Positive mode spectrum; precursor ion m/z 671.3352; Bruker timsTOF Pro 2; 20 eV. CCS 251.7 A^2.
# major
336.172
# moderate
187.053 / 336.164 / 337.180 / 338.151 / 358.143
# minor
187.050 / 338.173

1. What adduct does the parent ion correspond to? [2M+H]+
2. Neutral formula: C20H21N3O2
3. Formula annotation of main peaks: 336.172 C20H22N3O2+; 187.050 C10H7N2O2+
4. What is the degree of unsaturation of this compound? 12
5. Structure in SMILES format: CC(C)N(Cc1ccccc1)C(=O)Cn1ncc2ccccc2c1=O
